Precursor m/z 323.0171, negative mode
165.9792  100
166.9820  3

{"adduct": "[M-H]-", "formula": "C13H12N2O4S2", "fragments": "165.9792 C7H4NS2-", "name": "4-[2-(thiophen-2-yl)-1,3-thiazole-5-carbonyl]morpholine-3-carboxylic acid", "smiles": "OC(=O)C1COCCN1C(=O)c1cnc(-c2cccs2)s1", "instrument": "Bruker timsTOF Pro 2", "collision_energy": "40 eV", "ccs": "176.2"}
